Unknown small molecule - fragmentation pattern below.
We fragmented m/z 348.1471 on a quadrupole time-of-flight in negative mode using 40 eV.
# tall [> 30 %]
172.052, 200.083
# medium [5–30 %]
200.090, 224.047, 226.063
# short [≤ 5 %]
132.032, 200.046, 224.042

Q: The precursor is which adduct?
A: [M-H]-
Q: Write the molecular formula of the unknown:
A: C19H19N5O2
Q: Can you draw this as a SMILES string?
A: C#CCCC1(CCC(=O)Nc2ccc3nc4n(c(=O)c3c2)CCC4)N=N1
